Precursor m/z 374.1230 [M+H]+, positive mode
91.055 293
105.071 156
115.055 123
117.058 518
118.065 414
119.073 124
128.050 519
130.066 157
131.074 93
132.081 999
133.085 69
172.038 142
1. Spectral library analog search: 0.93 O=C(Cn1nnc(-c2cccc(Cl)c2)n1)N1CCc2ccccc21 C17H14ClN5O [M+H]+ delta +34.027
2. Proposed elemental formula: C18H14F3N5O
3. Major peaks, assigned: 132.081 C9H10N+, 118.065 C8H8N+
4. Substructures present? amide, benzene ring, trifluoromethyl
5. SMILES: FC(F)(F)c1cccc(-c2nnn(CC(=O)N3CCc4ccccc43)n2)c1
6. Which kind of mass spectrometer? Bruker timsTOF Pro 2
7. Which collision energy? 60 eV
8. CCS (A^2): 192.0
